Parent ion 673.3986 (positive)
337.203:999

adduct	[2M+H]+
formula	C20H24N4O
fragments	337.203 C20H25N4O+
instrument	Bruker timsTOF Pro 2
collision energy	20 eV
ccs	250.5
